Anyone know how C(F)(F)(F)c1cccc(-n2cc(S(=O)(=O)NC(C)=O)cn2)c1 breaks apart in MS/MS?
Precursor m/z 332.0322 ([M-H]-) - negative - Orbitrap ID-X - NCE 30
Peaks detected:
big peaks (above 30% of base peak) | 211.0484
mid-size peaks (5-30%) | 44.9977 / 290.0213 / 332.0321
small peaks (below 5%) | 77.9651 / 241.0593
